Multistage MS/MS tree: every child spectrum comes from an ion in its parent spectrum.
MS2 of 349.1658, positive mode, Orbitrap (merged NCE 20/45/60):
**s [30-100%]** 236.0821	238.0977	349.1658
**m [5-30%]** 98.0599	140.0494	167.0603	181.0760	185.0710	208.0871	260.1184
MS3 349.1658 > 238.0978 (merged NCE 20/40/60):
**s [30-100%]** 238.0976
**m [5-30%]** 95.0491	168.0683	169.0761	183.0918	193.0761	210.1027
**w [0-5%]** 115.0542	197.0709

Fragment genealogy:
C20H21N4O2+ -(C6H9NO)-> C14H12N3O+
Question: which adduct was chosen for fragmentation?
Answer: [M+H]+
Question: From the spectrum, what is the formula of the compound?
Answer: C20H20N4O2
Question: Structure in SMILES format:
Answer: Cc1nn(-c2ccccc2)c2ncc(C(=O)N3CCOCC34CC4)cc12
